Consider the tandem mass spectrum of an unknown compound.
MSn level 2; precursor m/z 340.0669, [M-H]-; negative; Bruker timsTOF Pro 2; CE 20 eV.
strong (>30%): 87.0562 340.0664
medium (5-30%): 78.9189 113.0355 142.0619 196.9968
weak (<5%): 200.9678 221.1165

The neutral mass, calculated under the [M-H]- assumption, is 340.0669 + 1.0073 = 341.0742 Da.
Elemental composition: C14H20BrN3O2, +0.8 ppm, RDBE 6.
Fragment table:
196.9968 C9H10Br-, loss of C5H9N3O2
142.0619 C5H8N3O2-, loss of C9H11Br
113.0355 C4H5N2O2-, loss of C10H14BrN
87.0562 C3H7N2O-, loss of C11H12BrNO
78.9189 Br-, loss of C14H19N3O2; bromide
Confirmed: CNC(=O)CNC(=O)NCC(C)(C)c1cccc(Br)c1 (C14H20BrN3O2).
